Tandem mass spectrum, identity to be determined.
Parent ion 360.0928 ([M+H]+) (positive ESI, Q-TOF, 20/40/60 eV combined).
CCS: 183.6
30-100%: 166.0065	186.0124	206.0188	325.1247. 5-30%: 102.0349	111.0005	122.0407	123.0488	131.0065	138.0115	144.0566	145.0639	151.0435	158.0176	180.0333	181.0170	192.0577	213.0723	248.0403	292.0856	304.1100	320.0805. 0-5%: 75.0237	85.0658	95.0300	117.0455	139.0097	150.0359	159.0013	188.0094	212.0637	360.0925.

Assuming [M+H]+, subtracting the adduct gives 360.0928 - 1.0073 = 359.0855 Da for the neutral.
Elemental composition C15H16ClF2N3O3 (+1.9 ppm, RDBE 8), picked from 107 formulas within 10 ppm.
The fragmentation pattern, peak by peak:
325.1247 C15H17F2N3O3+, loss of a chlorine radical (Cl)
320.0805 C15H15ClN3O3+, loss of F2H2
304.1100 C15H15FN3O3+, loss of ClFH2
248.0403 C9H9ClF2N3O+, loss of C6H8O2
206.0188 C8H7ClF2NO+, loss of C7H10N2O2
Assign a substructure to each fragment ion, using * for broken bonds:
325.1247 *c1ccc(NCc2noc(C3CCOCC3)n2)c(OC(F)F)c1
320.0805 *C(*)Oc1cc(Cl)ccc1NCc1noc(C2CCOCC2)n1
206.0188 *CNc1ccc(Cl)cc1OC(F)F
Pretty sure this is FC(F)Oc1cc(Cl)ccc1NCc1noc(C2CCOCC2)n1 - formula checks out as C15H16ClF2N3O3.
